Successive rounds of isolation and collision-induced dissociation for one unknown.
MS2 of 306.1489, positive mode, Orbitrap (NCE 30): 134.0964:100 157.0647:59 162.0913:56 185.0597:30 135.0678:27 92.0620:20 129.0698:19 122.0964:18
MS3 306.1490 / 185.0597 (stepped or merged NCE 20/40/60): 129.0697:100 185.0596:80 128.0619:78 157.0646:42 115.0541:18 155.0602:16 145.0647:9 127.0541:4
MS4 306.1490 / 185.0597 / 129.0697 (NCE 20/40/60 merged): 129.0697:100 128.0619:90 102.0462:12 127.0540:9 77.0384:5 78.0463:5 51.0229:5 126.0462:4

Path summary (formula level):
C20H20NO2+, minus C8H11N gives C12H9O2+, minus C2O2 gives C10H9+
1. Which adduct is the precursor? [M+H]+
2. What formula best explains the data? C20H19NO2
3. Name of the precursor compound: N-ethyl-2-(2-naphthyloxy)-N-phenylacetamide
4. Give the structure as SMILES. CCN(C(=O)COc1ccc2ccccc2c1)c1ccccc1
